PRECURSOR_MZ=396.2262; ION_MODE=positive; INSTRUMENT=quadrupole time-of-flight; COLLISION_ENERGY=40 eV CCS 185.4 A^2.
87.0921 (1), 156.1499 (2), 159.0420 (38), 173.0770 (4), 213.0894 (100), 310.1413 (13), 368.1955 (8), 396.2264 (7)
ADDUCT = [M+H]+
FORMULA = C21H28F3N3O
FRAGMENTS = 310.1413 C17H19F3NO+, 213.0894 C12H12F3+, 159.0420 C8H6F3+
SMILES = O=C(N1CCC(N2CCNCC2)C1)C1(c2cccc(C(F)(F)F)c2)CCCC1
